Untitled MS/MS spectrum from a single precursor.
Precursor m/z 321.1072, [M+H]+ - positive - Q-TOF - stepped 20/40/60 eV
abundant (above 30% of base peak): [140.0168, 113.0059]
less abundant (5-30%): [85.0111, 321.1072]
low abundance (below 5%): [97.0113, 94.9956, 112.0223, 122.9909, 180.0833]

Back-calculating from [M+H]+, 321.1072 - 1.0073 yields a neutral mass of 320.0999 Da.
Of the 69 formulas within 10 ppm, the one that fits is C16H17FN2O2S (+1.4 ppm, RDBE 9).
My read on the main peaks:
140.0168 C6H6NOS+, loss of C10H12FNO
113.0059 C5H5OS+, loss of C11H13FN2O
85.0111 C4H5S+, loss of C12H13FN2O2
Cleavage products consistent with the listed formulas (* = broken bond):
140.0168 *Cc1cc(C(N)=O)cs1
113.0059 *C(=O)c1csc(*)c1
85.0111 *c1csc(*)c1
Answer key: 5-{[2-(3-fluorophenyl)morpholin-4-yl]methyl}thiophene-3-carboxamide (C16H17FN2O2S); SMILES NC(=O)c1csc(CN2CCOC(c3cccc(F)c3)C2)c1
